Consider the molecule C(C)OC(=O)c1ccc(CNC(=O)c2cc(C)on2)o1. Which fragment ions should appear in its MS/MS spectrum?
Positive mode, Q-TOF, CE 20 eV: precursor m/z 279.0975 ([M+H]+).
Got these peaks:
68.050 (9%) C4H6N+
84.045 (5%) C4H6NO+
96.045 (8%) C5H6NO+
97.029 (6%) C5H5O2+
110.024 (10%) C5H4NO2+
110.061 (23%) C6H8NO+
125.024 (100%) C6H5O3+
138.056 (36%) C7H8NO2+
139.051 (34%) C6H7N2O2+
153.055 (87%) C8H9O3+
233.056 (57%) C11H9N2O4+
279.098 (23%) C13H15N2O5+
CCS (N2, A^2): 159.4
